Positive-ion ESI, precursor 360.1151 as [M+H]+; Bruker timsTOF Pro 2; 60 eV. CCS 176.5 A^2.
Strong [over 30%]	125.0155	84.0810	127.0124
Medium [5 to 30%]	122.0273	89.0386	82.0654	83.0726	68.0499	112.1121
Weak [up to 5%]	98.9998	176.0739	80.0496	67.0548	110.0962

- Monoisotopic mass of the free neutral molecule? 359.1070
- Annotated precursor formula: C15H23ClN3O3S+
- For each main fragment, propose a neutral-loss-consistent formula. 125.0155 C7H6Cl+, 122.0273 C3H8NO2S+, 89.0386 C7H5+, 84.0810 C5H10N+, 82.0654 C5H8N+
- Any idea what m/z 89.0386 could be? C7H5+
- Interpret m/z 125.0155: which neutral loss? C8H17N3O3S
- Are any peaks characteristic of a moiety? 125.0155 = chlorobenzyl; 84.0810 = tetrahydropyridinium (piperidine type)
- Molecular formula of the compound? C15H22ClN3O3S
- IHD? 6
- Identify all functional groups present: sulfonamide; urea; benzene ring; piperidine; aryl chloride
- Connectivity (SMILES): S(=O)(=O)(CC)N1CCC(NC(=O)NCc2ccccc2Cl)CC1
